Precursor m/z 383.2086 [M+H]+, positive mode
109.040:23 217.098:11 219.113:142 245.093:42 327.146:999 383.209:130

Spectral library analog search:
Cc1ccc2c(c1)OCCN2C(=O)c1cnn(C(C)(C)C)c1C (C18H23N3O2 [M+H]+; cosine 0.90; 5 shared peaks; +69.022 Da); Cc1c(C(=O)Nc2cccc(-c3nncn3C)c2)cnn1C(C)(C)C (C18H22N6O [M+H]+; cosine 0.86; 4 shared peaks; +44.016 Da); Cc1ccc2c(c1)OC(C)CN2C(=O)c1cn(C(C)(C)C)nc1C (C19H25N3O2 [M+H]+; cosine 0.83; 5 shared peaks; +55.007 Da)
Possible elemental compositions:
C21H26N4O3 (+2.2 ppm), C16H32FN2O5P (-5.1 ppm), C20H30O7 (+5.7 ppm), C16H24F2N8O (-7.3 ppm), C9H23F5N10O (+9.6 ppm); 62 CHNOPSFCl formulas within 10 ppm
Elemental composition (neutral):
C21H26N4O3
Annotate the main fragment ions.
327.146 C17H19N4O3+; 245.093 C13H13N2O3+; 219.113 C12H15N2O2+
Can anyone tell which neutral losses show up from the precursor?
C4H8 (butene) to 327.146
What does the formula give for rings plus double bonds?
11
Annotation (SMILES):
Cc1c(C(=O)N2CCc3c(cccc3N3CCOC3=O)C2)cnn1C(C)(C)C
Best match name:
3-[2-(1-tert-butyl-5-methyl-1H-pyrazole-4-carbonyl)-1,2,3,4-tetrahydroisoquinolin-5-yl]-1,3-oxazolidin-2-one
Instrument:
Bruker timsTOF Pro 2
Collision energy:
20 eV
Collision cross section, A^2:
193.2
